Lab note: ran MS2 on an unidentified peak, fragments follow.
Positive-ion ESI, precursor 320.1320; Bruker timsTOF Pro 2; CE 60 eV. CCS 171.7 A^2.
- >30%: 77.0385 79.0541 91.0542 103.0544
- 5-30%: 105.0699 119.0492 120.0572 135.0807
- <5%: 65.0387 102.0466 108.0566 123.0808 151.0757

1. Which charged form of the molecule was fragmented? [M+H]+
2. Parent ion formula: C17H22NO3S+
3. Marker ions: 91.0542 = benzyl/tropylium; 77.0385 = phenyl
4. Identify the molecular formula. C17H21NO3S
5. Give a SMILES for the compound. COc1cc(C)c(S(=O)(=O)NCCc2ccccc2)cc1C
